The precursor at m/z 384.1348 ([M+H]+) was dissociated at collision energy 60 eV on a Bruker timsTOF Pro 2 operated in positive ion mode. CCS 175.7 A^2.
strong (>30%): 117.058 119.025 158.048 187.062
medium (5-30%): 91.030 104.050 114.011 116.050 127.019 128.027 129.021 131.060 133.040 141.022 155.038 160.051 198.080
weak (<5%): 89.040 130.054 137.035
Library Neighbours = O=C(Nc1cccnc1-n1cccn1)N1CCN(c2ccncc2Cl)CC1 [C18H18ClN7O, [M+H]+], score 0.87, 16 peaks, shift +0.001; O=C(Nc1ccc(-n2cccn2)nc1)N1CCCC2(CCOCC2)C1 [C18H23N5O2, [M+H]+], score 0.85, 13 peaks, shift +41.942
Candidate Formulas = C20H24ClF2NS (-2.8 ppm), C18H18ClN7O (+3.6 ppm), C18H15F2N7O (-8.1 ppm), C11H23F2NO11 (+9.4 ppm), C10H25Cl2F2N7S (+9.9 ppm); 122 CHNOPSFCl formulas within 10 ppm
Formula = C18H18ClN7O
Fragments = 187.062 C9H7N4O+; 119.025 C6H3N2O+; 117.058 C8H7N+
Smiles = N1(c2ccncc2Cl)CCN(C(=O)Nc2ccc(-n3cccn3)nc2)CC1
